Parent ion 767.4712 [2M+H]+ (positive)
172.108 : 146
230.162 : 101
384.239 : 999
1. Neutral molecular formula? C21H29N5O2
2. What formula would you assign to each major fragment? 384.239 C21H30N5O2+; 172.108 C7H14N3O2+
3. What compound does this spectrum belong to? 3-[(1-acetylazetidin-3-yl)methyl]-1-[(1H-1,3-benzodiazol-2-yl)(cyclohexyl)methyl]urea
4. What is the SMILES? CC(=O)N1CC(CNC(=O)NC(c2nc3ccccc3[nH]2)C2CCCCC2)C1
5. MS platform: Bruker timsTOF Pro 2
6. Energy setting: 40 eV
7. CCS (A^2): 264.9
